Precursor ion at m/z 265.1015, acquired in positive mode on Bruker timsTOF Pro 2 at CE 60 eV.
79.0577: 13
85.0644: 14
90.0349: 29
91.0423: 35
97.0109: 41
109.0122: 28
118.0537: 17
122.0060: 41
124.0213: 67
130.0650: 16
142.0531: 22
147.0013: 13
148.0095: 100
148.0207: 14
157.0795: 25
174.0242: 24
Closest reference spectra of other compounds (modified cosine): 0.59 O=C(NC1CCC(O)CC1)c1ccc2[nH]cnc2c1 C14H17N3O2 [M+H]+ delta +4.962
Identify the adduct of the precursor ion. [M+H]+
Formula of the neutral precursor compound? C13H16N2O2S
Which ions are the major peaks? 174.0242 C9H6N2S+, 148.0207 C8H6NS+, 148.0095 C7H4N2S+, 147.0013 C7H3N2S+, 124.0213 C6H6NS+, 122.0060 C6H4NS+, 109.0122 C6H5S+, 85.0644 C5H9O+
Connectivity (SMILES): CCc1cc(C#N)c(NC(=O)C(OC)C2CC2)s1
